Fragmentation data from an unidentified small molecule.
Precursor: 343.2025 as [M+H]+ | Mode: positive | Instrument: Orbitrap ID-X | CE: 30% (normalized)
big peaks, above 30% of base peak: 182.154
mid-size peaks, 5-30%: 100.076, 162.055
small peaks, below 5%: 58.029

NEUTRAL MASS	342.1943
PRECURSOR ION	C20H27N2O3+
FRAGMENTS	182.154 C11H20NO+, 162.055 C9H8NO2+, 100.076 C5H10NO+
FORMULA	C20H26N2O3
RDBE	9
CLASS	Quinolones and derivatives
SMILES	CN(C(=O)CCCOc1ccc2[nH]c(=O)ccc2c1)C1CCCCC1
NAME	cilostamide
